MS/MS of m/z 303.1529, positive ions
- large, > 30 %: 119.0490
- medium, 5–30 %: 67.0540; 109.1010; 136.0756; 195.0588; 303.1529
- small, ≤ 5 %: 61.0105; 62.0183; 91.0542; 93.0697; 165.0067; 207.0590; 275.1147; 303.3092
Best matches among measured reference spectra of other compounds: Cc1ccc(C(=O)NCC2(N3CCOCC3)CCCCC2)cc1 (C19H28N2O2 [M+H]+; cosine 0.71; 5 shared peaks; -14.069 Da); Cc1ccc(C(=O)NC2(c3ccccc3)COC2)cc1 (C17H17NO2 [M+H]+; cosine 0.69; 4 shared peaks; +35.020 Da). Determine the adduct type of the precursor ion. [M+H]+. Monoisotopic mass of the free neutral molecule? 302.1453. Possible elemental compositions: C17H22N2OS (+1.1 ppm), C9H18N8O4 (+1.7 ppm), C15H24FO3P (+3.0 ppm); 18 CHNOPSFCl formulas within 5 ppm. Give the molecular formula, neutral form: C17H22N2OS. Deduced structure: C1C=C(CCNC(=S)NC(=O)c2ccccc2C)CCC1. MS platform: Orbitrap ID-X. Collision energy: NCE 30.
